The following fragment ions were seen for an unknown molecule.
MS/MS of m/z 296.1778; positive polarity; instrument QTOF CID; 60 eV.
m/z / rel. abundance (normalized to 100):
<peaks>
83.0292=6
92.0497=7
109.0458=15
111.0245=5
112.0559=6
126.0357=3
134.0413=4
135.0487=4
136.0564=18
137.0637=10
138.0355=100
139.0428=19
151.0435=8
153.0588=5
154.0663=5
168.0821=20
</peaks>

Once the [M+H]+ adduct is accounted for, M = 296.1778 - 1.0073 = 295.1705 Da.
Formula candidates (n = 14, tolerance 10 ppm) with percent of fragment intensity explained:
C15H22FN3O2 +3.1 ppm, 81%
C18H21N3O +7.0 ppm, 73%
C8H19F2N9O +8.3 ppm, 33%
C10H20F3N7 -9.2 ppm, 22%
C10H25N5O3S +9.2 ppm, 40%
Discriminating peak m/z 136.0564: C15H22FN3O2 explains as C8H7FN+; C18H21N3O has no candidate.
Given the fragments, C15H22FN3O2 is the most plausible formula (+3.1 ppm; RDBE 6).
Going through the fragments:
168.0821 C9H11FNO+, loss of C6H12N2O
139.0428 C7H6FNO+, loss of C8H17N2O
138.0355 C7H5FNO+, loss of C8H18N2O
136.0564 C8H7FN+, loss of C7H16N2O2
109.0458 C7H6F+, loss of C8H17N3O2; fluorobenzyl
The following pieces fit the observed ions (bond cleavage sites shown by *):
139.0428 *N(*)c1ccc(F)cc1OC
138.0355 *N(*)c1ccc(F)cc1OC
Verdict: CCC(N)C(=O)N1CCN(c2ccc(F)cc2OC)CC1 (formula C15H22FN3O2).
